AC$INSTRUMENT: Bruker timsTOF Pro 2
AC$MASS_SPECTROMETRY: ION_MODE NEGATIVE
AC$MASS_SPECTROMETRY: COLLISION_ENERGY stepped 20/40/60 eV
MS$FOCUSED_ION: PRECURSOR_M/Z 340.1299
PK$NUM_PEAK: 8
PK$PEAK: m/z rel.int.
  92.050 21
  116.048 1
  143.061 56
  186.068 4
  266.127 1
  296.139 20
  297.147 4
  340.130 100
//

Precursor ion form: [M-H]-
Elemental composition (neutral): C18H19N3O4
Report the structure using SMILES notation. O=C(c1ccn(-c2ccccc2)n1)N1CC2COCCC2(C(=O)O)C1
